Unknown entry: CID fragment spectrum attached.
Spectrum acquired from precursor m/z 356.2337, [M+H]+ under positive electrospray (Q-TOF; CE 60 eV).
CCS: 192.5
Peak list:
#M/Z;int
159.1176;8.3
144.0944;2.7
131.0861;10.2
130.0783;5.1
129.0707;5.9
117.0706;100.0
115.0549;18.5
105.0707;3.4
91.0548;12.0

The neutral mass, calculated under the [M+H]+ assumption, is 356.2337 - 1.0073 = 355.2264 Da.
10 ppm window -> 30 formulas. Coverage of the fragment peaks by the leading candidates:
C14H29N9S -0.7 ppm, 100%
C21H29N3O2 +1.3 ppm, 100%
C19H28F3N3 +8.1 ppm, 100%
C17H25N9 +8.8 ppm, 100%
Coverage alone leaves C21H29N3O2 and C17H25N9 tied. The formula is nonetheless C21H29N3O2 (+1.3 ppm, RDBE 9).
Main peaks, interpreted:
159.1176 C12H15+, loss of C9H15N3O2
131.0861 C10H11+, loss of C11H19N3O2
117.0706 C9H9+, loss of C12H21N3O2
115.0549 C9H7+, loss of C12H23N3O2
91.0548 C7H7+, loss of C14H23N3O2; benzyl/tropylium
Record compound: N-(2,2-dimethyl-1,2,3,4-tetrahydronaphthalen-1-yl)-4-[3-(propan-2-yl)-1,2,4-oxadiazol-5-yl]butanamide [C21H29N3O2] CC(C)c1noc(CCCC(=O)NC2c3ccccc3CCC2(C)C)n1
